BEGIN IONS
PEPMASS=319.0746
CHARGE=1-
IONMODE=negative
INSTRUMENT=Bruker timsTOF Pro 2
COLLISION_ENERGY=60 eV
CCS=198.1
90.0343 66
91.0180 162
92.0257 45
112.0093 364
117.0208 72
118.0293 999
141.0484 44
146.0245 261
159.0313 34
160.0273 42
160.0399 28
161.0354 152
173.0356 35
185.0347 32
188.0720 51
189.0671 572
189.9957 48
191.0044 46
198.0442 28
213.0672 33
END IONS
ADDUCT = [M-H]-
NEUTRAL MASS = 320.0831
FORMULA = C15H16N2O4S
SMILES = O=C(O)COc1cccc(C(=O)N(CC)c2nc(C)cs2)c1
